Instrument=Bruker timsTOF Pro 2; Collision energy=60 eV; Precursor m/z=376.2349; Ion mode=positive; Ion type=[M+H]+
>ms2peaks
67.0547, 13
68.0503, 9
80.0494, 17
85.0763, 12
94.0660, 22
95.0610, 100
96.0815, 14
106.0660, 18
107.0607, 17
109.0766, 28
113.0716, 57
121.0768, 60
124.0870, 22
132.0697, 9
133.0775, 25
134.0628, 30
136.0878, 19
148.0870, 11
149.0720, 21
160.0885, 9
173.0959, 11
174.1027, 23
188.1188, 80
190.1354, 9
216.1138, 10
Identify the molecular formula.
C19H29N5O3
Which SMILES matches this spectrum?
CN1CCN(C(=O)C2CN(CC3(O)CCC3)CC2c2cnn(C)c2)CC1=O
